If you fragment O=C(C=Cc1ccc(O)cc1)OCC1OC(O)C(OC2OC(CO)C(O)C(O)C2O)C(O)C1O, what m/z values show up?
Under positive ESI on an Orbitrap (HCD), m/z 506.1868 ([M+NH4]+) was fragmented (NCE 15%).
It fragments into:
147.0442 : 100 / 165.0549 : 24 / 291.0867 : 3 / 309.0972 : 67
